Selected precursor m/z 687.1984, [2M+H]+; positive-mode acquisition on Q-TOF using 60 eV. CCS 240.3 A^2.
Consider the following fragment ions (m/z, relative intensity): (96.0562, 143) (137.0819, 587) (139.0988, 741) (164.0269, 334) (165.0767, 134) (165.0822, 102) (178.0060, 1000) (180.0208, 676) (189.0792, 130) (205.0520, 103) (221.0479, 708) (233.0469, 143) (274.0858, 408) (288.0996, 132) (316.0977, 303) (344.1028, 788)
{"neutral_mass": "343.0948", "fragments": "344.1028 C15H15ClN7O+, 165.0767 C7H9N4O+, 139.0988 C6H11N4+, 137.0819 C6H9N4+, 96.0562 C4H6N3+", "formula": "C15H14ClN7O", "groups": "amide, benzene ring, aryl chloride", "smiles": "n1nc2n(c1C)CCN(C(=O)c1cn(-c3ccccc3Cl)nn1)C2"}
